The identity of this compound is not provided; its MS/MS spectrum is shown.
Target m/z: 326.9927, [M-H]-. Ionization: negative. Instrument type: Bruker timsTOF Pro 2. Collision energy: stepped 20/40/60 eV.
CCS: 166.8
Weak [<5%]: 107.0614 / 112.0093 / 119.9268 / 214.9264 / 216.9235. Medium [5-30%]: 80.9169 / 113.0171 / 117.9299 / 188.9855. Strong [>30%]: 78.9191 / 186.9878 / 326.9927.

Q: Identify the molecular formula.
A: C11H13BrN4OS
Q: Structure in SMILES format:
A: Cc1csc(NC(=O)c2[nH]nc(C(C)C)c2Br)n1
